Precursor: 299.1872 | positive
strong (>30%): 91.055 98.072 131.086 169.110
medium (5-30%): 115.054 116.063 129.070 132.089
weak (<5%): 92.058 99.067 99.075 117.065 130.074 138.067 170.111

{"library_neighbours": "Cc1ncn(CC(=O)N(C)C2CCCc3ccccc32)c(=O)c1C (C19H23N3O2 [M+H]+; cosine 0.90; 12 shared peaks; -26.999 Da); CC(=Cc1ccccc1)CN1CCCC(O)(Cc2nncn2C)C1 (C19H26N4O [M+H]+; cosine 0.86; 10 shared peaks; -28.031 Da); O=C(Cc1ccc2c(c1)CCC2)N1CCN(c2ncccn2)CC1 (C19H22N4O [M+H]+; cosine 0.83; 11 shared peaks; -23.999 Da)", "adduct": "[M+H]+", "formula": "C17H22N4O", "fragments": "169.110 C7H13N4O+; 131.086 C10H11+; 129.070 C10H9+; 116.063 C9H8+; 115.054 C9H7+; 98.072 C4H8N3+; 91.055 C7H7+", "groups": "amide; secondary amine; benzene ring; pyrazole", "smiles": "CNCC(=O)Nc1c(C)cnn1C1CCCc2ccccc21", "instrument": "Bruker timsTOF Pro 2", "collision_energy": "20/40/60 eV combined", "ccs": "171.6"}
